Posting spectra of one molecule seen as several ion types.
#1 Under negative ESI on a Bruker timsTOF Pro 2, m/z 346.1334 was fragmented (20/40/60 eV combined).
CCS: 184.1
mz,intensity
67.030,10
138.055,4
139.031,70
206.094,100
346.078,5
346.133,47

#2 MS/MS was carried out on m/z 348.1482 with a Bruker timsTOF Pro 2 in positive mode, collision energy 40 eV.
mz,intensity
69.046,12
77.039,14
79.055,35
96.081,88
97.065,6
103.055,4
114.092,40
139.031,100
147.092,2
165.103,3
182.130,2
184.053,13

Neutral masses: 347.1407 from 346.1334 as [M-H]-; 347.1409 from 348.1482 as [M+H]+.
Write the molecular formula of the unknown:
C18H22ClN3O2
What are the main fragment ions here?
from the [M+H]+ precursor, 139.031 C8H8Cl+, 114.092 C6H12NO+, 96.081 C6H10N+, 79.055 C6H7+, 77.039 C6H5+
Predicted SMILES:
Cc1ccc(CC(=O)NC2CC(Cn3cccn3)CC2O)c(Cl)c1
